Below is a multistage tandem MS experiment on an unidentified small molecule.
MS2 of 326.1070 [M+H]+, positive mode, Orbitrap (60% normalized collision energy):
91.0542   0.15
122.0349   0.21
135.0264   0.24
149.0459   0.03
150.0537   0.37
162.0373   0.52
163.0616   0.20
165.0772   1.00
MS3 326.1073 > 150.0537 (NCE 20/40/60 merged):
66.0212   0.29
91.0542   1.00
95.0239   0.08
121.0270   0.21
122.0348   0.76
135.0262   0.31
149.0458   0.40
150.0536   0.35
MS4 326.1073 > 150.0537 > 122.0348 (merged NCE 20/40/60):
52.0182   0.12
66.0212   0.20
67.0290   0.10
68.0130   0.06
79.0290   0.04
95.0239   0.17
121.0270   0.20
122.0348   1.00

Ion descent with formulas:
C16H16N5OS+ -(C10H10NS)-> C6H6N4O+ -(CH2N)-> C5H4N3O+
formula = C16H15N5OS
smiles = CN(C)c1ncc(NC(=O)c2nc(-c3ccccc3)cs2)cn1
